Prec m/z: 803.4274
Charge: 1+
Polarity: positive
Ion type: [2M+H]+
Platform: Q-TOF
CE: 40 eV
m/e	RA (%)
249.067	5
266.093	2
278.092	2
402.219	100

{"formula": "C25H27N3O2", "fragments": "402.219 C25H28N3O2+, 249.067 C15H9N2O2+", "smiles": "C(=O)(c1nn(-c2ccccc2)c(=O)c2ccccc12)N1CCCC1CC1CCCC1"}
